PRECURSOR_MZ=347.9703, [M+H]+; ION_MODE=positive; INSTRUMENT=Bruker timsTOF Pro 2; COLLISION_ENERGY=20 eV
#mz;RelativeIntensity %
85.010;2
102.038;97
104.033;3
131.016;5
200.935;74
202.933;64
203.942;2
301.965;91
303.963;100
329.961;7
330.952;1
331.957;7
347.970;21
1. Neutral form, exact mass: 346.9627
2. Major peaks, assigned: 301.965 C11H10BrFNOS+; 200.935 C7H3BrFO+; 102.038 C4H8NS+
3. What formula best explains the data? C12H11BrFNO3S
4. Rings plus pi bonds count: 7
5. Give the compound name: 3-(3-bromo-5-fluorobenzamido)thiolane-3-carboxylic acid
6. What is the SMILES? O=C(NC1(C(=O)O)CCSC1)c1cc(F)cc(Br)c1
